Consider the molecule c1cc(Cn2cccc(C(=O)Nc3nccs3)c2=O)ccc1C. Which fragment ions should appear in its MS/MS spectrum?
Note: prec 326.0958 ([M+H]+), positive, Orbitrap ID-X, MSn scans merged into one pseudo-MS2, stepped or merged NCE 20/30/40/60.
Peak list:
strong (>30%): 105.0697 [C8H9+] 326.0956 [C17H16N3O2S+]
medium (5-30%): 51.0229 53.0385 77.0384 [C6H5+] 79.0541 [C6H7+] 95.0490 103.0541 [C8H7+] 122.0236 [C6H4NO2+] 222.0333 [C9H8N3O2S+] 226.0863 [C14H12NO2+]
weak (<5%): 65.0385 101.0167 [C3H5N2S+] 112.0392
